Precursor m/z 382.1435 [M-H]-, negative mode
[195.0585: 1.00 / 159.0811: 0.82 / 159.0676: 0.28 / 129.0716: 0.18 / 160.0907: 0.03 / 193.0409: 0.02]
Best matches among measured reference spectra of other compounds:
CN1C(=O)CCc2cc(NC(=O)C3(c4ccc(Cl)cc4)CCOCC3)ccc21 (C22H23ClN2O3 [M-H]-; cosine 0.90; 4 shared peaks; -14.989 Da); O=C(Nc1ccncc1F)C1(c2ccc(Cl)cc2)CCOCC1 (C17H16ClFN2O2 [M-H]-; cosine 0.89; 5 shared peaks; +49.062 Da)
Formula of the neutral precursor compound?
C20H22ClN5O
Which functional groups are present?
benzene ring, aryl chloride
Give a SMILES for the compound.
Clc1ccc(C2(CNc3ccc4nnc(C5CC5)n4n3)CCOCC2)cc1
Identity:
N-{[4-(4-chlorophenyl)oxan-4-yl]methyl}-3-cyclopropyl-[1,2,4]triazolo[4,3-b]pyridazin-6-amine
Instrument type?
Bruker timsTOF Pro 2
Energy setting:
40 eV
Collision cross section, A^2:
198.8
